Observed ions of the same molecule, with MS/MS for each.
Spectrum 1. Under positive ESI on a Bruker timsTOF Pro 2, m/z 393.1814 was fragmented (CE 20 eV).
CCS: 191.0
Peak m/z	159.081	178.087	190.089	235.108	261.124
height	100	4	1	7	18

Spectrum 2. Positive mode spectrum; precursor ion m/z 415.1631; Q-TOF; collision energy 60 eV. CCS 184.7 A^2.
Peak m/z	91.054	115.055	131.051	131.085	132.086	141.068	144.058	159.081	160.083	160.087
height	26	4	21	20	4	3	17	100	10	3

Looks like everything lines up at 392.1741 from 393.1814 as [M+H]+; 392.1739 from 415.1631 as [M+Na]+ neutral.
Proposed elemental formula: C23H24N2O4. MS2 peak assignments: from the [M+Na]+ precursor, 159.081 C11H11O+; 144.058 C10H8O+; 131.085 C10H11+; 131.051 C9H7O+; 91.054 C7H7+. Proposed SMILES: o1c(C(C)NC(=O)COc2ccc(N3CCCC3=O)cc2)c(C)c2ccccc12. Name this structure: N-[(1S)-1-(3-methyl-1-benzofuran-2-yl)ethyl]-2-[4-(2-oxopyrrolidin-1-yl)phenoxy]acetamide.
